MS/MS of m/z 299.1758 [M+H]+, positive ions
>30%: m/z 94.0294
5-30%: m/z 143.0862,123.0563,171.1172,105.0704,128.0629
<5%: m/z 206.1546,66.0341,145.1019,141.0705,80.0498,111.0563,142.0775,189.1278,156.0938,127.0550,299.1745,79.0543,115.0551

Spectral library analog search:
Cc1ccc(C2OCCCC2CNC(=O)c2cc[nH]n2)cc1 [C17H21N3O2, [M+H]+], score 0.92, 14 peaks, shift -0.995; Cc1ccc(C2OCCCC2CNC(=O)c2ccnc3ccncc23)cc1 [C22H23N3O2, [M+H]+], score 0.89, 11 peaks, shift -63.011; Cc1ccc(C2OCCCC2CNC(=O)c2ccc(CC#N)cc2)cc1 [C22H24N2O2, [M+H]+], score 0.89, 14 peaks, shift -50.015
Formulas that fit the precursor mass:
C10H24ClFN6O (+0.4 ppm), C18H22N2O2 (+1.3 ppm), C13H25F3N2S (-1.8 ppm), C16H21F3N2 (+9.5 ppm); 25 CHNOPSFCl formulas within 10 ppm
Anyone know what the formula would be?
C18H22N2O2
Assign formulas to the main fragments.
143.0862 C11H11+, 123.0563 C6H7N2O+, 94.0294 C5H4NO+
Groups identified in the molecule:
amide; benzene ring
Identify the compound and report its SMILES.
Cc1ccc(C2OCCCC2CNC(=O)c2ccc[nH]2)cc1
Which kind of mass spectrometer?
Bruker timsTOF Pro 2
Energy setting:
stepped 20/40/60 eV
CCS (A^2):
175.2
